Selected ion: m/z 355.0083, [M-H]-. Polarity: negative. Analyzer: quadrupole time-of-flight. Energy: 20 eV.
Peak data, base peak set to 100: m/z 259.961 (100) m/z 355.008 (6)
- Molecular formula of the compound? C13H13ClN4O2S2
- Structure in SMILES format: Cc1sc2ccc(Cl)cc2c1S(=O)(=O)NC(C)c1nc[nH]n1
